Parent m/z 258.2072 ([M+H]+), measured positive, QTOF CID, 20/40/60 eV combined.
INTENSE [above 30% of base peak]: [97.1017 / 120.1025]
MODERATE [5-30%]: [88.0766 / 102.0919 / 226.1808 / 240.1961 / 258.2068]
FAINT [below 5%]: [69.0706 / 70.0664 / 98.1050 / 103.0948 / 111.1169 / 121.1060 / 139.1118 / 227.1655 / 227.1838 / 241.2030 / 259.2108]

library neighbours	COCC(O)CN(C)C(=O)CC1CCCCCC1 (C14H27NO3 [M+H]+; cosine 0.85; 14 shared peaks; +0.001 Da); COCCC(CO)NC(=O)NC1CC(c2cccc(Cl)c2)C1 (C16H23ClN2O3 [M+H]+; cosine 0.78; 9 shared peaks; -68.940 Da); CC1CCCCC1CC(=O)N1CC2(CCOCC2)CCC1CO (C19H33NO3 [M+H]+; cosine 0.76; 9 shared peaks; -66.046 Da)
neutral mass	257.1991
formula	C14H27NO3
precursor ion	C14H28NO3+
neutral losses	CH4O (methanol) to 226.1808
groups	amide, alcohol, methoxy
smiles	N(C)(CC(O)COC)C(=O)CC1(C)CCCCC1
